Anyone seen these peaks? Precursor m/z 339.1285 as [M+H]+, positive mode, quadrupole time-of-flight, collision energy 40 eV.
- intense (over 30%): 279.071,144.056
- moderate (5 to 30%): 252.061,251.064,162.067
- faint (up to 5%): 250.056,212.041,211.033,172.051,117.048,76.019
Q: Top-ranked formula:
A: C18H18N4OS
Q: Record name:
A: N-[2-(propan-2-ylsulfanyl)phenyl]-4-(1H-pyrazol-1-yl)pyridine-2-carboxamide
Q: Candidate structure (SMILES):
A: c1ccc(SC(C)C)c(NC(=O)c2cc(-n3cccn3)ccn2)c1
